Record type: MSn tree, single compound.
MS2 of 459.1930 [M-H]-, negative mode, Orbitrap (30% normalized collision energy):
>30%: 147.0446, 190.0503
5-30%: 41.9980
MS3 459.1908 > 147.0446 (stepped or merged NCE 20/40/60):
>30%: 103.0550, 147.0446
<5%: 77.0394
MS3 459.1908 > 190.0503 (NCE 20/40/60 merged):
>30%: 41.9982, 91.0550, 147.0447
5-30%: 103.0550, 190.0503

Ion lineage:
C27H27N2O5- -(C18H20N2O3)-> C9H7O2-
C27H27N2O5- -(C17H19NO2)-> C10H8NO3-
Candidate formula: C27H28N2O5
Classification: Carboxylic acids and derivatives
SMILES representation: C(=O)(O)C(Cc1ccccc1)NC(=O)N1CCc2cc(OC)c(OC)cc2C1c1ccccc1
